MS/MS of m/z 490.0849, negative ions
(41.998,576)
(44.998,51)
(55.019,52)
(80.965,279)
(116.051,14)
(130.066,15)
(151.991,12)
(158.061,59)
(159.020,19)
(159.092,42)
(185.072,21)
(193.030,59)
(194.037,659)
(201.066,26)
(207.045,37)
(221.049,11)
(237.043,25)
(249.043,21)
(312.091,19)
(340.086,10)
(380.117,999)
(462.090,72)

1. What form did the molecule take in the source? [M+HCOO]-
2. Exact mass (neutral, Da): 445.0863
3. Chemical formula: C21H20ClN3O4S
4. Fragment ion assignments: 380.117 C21H19ClN3O2-; 194.037 C10H9ClNO-; 158.061 C10H8NO-; 55.019 C3H3O-; 41.998 CNO-
5. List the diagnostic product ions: 41.998 = cyanate
6. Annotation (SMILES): CC1CS(=O)(=O)N(c2ccc(C(=O)NCCc3c[nH]c4ccccc34)c(Cl)c2)C1=O
7. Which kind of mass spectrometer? Orbitrap ID-X, MSn scans merged into one pseudo-MS2
8. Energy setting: merged NCE 15/20/40/60
